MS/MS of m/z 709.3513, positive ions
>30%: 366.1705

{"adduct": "[2M+Na]+", "formula": "C18H22FN5O", "precursor_ion": "C36H44F2N10NaO2+", "instrument": "Bruker timsTOF Pro 2", "collision_energy": "stepped 20/40/60 eV", "ccs": "280.2"}
